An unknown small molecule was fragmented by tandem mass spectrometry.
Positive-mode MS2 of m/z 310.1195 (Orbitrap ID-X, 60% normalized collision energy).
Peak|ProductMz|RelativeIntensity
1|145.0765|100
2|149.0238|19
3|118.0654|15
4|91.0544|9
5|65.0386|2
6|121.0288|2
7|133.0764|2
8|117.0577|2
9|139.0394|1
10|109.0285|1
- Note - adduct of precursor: [M+H]+
- Neutral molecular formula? C17H15N3O3
- Output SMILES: Cn1nc(CNC(=O)c2ccc3c(c2)OCO3)c2ccccc21
